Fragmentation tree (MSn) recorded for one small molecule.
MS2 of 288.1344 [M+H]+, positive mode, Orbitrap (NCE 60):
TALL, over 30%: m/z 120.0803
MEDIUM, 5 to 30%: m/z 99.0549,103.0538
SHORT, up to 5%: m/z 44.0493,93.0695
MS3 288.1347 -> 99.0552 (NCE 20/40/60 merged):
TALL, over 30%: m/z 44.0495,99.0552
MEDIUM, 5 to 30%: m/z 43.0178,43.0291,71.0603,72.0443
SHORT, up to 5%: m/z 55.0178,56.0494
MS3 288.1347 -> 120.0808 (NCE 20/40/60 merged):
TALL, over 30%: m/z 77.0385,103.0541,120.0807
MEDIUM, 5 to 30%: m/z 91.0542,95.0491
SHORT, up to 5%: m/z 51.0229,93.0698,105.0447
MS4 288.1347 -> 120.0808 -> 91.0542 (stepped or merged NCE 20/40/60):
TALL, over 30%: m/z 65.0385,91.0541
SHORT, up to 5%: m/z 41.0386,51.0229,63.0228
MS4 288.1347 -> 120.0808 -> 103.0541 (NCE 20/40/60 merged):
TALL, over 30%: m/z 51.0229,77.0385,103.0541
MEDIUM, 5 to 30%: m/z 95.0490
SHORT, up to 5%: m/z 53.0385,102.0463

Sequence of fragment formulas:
C15H18N3O3+ -(C11H11NO2)-> C4H7N2O+
C15H18N3O3+ -(C7H8N2O3)-> C8H10N+ -(CH3N)-> C7H7+
C15H18N3O3+ -(C7H8N2O3)-> C8H10N+ -(H3N)-> C8H7+
State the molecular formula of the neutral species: C15H17N3O3. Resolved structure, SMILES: CC(=O)NC(Cc1ccccc1)C(=O)Nc1cc(C)on1.
